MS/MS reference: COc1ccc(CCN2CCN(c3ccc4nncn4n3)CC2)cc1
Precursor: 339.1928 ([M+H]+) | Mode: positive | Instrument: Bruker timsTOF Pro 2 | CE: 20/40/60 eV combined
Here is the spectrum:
- +++, 30-100%: 339.1935 [C18H23N6O+], 135.0809 [C9H11O+], 105.0703 [C8H9+]
- ++, 5-30%: 121.0541, 120.0573, 103.0546 [C8H7+], 79.0545 [C6H7+], 77.0389 [C6H5+]
